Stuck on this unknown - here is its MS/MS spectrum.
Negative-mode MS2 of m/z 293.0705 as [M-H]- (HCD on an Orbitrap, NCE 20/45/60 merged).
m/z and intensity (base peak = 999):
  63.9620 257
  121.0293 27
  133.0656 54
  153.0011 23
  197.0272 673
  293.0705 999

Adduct [M-H]- -> M = 293.0705 + 1.0073 = 294.0778 Da
How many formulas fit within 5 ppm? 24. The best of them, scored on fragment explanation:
C9H12F2N4O5 +0.7 ppm, 75%
C7H14F4N4O2S +1.4 ppm, 95%
C11H18O7S +1.5 ppm, 100%
C12H14N4O3S -3.0 ppm, 100%
Fragments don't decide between C12H14N4O3S and C11H18O7S here. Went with C12H14N4O3S (-3.0 ppm, RDBE 8).
So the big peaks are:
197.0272 C9H9O3S-, loss of C3H4N4
133.0656 C9H9O-, loss of C3H4N4O2S
63.9620 O2S-, loss of C12H13N4O
Assign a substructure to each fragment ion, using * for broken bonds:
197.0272 *S(=O)(=O)c1ccc2c(c1)CCCO2
133.0656 *c1ccc2c(c1)CCCO2
Compound: N-(1-methyl-1H-1,2,3-triazol-5-yl)-3,4-dihydro-2H-1-benzopyran-6-sulfonamide. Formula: C12H14N4O3S. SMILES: Cn1nncc1NS(=O)(=O)c1ccc2c(c1)CCCO2.
